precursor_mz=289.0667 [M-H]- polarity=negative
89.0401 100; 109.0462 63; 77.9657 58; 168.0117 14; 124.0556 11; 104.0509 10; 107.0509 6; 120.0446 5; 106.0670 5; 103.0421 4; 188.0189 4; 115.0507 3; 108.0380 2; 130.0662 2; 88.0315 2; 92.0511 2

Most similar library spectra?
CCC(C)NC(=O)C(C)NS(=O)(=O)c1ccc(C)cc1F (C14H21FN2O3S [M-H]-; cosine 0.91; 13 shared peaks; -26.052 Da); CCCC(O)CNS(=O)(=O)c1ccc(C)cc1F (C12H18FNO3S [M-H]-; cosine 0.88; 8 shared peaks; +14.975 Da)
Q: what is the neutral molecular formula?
C11H15FN2O4S
In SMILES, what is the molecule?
c1cc(S(=O)(=O)NCC(=O)NCCO)c(F)cc1C
MS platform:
Bruker timsTOF Pro 2
Collision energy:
60 eV
Collision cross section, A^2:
164.0
